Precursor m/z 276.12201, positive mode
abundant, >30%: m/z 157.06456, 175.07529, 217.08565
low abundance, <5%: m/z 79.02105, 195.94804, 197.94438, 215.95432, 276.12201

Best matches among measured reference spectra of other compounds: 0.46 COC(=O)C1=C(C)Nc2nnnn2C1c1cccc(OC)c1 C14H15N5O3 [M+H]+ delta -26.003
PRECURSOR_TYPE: [M+NH4]+
Which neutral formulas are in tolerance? C5H16Cl2N8 (+2.7 ppm), C8H19FN2O2S2 (+3.8 ppm), C15H14O4 (-4.0 ppm); 13 CHNOPSFCl formulas within 5 ppm
Q: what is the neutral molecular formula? C15H14O4
Ontology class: Benzenoids / Naphthalenes
Suggested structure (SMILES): CC(=O)Oc1cc(C)c(OC(C)=O)c2ccccc12
What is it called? Acetomenaphthone
Instrument: Orbitrap ID-X
Which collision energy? NCE 20
